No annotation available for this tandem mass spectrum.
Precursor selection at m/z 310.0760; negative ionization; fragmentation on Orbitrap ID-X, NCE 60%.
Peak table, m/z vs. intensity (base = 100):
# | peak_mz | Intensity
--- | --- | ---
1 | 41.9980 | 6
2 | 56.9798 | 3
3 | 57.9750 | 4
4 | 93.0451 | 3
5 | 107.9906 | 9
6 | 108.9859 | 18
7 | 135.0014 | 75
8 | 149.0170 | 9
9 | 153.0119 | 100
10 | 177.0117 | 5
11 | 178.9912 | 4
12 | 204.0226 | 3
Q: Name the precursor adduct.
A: [M-H]-
Q: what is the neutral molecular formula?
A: C15H13N5OS
Q: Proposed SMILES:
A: O=C(NC1CN(c2ccccn2)C1)c1ccc2nsnc2c1
